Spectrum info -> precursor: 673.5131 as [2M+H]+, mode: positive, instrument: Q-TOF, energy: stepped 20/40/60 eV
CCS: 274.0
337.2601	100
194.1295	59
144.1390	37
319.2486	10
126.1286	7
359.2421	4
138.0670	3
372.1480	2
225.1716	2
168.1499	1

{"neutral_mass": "336.2525", "formula": "C18H32N4O2", "fragments": "337.2601 C18H33N4O2+; 319.2486 C18H31N4O+; 194.1295 C10H16N3O+; 144.1390 C8H18NO+; 126.1286 C8H16N+", "smiles": "CCc1c(NC(=O)N(C)CC2CCCCC2O)cnn1CC(C)C"}
